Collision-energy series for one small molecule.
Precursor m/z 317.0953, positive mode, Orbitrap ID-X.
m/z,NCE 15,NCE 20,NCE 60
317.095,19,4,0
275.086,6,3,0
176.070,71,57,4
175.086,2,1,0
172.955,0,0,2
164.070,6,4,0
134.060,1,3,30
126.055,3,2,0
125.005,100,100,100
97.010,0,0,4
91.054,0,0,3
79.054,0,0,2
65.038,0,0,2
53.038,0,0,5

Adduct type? [M+H]+. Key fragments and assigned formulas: 176.070 C10H10NO2+; 134.060 C8H8NO+; 125.005 C6H5OS+. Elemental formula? C16H16N2O3S. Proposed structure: Cc1csc(C(=O)NCc2ccc(-c3c(C)noc3C)o2)c1.
